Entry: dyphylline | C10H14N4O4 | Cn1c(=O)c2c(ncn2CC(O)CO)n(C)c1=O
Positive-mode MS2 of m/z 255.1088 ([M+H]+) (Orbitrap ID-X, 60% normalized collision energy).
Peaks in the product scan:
Mid (5–30 %): 42.034, 57.033, 69.044, 96.055, 142.061 | High (> 30 %): 124.050, 181.072
